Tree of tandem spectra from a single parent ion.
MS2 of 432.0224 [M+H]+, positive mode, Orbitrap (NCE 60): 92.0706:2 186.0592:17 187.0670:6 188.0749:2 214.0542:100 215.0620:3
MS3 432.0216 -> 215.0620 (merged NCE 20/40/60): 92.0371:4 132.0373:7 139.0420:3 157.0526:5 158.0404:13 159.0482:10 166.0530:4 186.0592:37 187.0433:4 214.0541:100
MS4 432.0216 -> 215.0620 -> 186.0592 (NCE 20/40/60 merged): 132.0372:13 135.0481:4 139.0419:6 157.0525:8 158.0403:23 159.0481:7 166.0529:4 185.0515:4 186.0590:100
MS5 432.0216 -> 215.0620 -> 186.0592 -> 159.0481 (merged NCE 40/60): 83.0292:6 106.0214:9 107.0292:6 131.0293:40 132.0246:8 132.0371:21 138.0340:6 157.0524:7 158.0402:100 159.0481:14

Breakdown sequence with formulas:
C15H16FIN3O3+ -(C3H8INO2)-> C12H8FN2O+ -(CHO)-> C11H7FN2+ -(CHN)-> C10H6FN+
{"formula": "C15H15FIN3O3", "class": "Pyridines and derivatives / Pyridinecarboxylic acids and derivatives", "smiles": "O=C(NCC(O)CO)c1ccncc1Nc1ccc(I)cc1F", "name": "Pimasertib"}
